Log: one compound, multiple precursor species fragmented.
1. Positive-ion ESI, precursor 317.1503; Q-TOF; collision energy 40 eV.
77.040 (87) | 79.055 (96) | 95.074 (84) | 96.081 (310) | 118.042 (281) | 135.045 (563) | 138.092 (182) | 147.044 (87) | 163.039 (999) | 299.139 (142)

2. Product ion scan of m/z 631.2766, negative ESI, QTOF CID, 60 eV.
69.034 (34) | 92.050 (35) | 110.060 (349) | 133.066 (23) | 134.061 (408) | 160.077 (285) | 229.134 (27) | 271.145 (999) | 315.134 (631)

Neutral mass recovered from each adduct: 316.1430 from 317.1503 as [M+H]+; 316.1419 from 631.2766 as [2M-H]-.
Formula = C17H20N2O4
Fragments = from the [2M-H]- precursor, 315.134 C17H19N2O4-; 271.145 C16H19N2O2-; 160.077 C10H10NO-; 134.061 C8H8NO-; 110.060 C6H8NO-
Smiles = Cc1cc(C(=O)O)cc(C(=O)NC(C)Cc2c(C)noc2C)c1
